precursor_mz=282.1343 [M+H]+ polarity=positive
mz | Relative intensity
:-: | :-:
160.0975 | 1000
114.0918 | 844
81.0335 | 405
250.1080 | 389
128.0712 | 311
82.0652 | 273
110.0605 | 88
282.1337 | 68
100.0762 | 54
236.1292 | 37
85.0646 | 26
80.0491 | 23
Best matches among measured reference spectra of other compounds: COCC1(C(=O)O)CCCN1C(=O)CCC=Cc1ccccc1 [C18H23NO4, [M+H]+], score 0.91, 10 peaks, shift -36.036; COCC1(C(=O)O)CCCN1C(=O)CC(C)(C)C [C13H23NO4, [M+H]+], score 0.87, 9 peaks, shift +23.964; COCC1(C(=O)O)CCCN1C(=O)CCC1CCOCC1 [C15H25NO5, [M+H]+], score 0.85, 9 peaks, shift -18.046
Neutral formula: C14H19NO5
MS2 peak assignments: 160.0975 C7H14NO3+; 114.0918 C6H12NO+; 81.0335 C5H5O+
In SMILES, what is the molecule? COCC1(C(=O)O)CCCN1C(=O)CCc1ccco1
Instrument: Bruker timsTOF Pro 2
CE: 20/40/60 eV combined
CCS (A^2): 156.1
